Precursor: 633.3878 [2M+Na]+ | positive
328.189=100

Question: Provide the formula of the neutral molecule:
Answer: C18H27NO3
Question: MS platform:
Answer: Bruker timsTOF Pro 2
Question: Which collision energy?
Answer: 20 eV
Question: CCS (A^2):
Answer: 252.4
